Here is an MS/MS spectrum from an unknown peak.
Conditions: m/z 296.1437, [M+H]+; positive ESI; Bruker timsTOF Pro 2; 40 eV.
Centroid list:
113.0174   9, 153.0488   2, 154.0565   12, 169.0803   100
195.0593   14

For [M+H]+ the neutral molecule weighs 296.1437 - 1.0073 = 295.1364.
23 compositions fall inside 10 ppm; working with C14H21N3O2S (+3.3 ppm; RDBE 6).
Here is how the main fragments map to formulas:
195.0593 C9H11N2OS+, loss of C5H11NO
169.0803 C8H13N2S+, loss of C6H9NO2
154.0565 C7H10N2S+, loss of C7H12NO2
113.0174 C4H5N2S+, loss of C10H17NO2
Rough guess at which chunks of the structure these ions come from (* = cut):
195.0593 *C(=O)Nc1nc2c(s1)CCC2(C)C
169.0803 *Nc1nc2c(s1)CCC2(C)C
The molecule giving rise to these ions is c12nc(NC(=O)NC3CCOC3C)sc1CCC2(C)C (C14H21N3O2S).
